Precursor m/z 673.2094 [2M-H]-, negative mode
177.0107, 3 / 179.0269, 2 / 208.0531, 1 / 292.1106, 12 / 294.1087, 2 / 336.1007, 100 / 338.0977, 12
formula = C17H20ClNO4
fragments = 336.1007 C17H19ClNO4-, 292.1106 C16H19ClNO2-, 177.0107 C10H6ClO-
smiles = O=C(O)CN(C(=O)C1CC1c1cccc(Cl)c1)C1CCOCC1
instrument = Bruker timsTOF Pro 2
collision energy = stepped 20/40/60 eV
ccs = 254.1
